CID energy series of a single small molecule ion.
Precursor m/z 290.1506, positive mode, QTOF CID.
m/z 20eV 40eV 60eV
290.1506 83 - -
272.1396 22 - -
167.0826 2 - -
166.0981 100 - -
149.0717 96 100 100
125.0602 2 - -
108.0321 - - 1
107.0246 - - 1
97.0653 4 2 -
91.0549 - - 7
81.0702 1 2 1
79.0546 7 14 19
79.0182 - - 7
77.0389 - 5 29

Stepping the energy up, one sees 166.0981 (C8H12N3O+) lose its lead to 149.0717 (C8H9N2O+).
{"adduct": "[M+H]+", "formula": "C15H19N3O3", "smiles": "O=C(NC1CC(C(=O)O)C2CC12)c1cc2n(n1)CCCC2"}
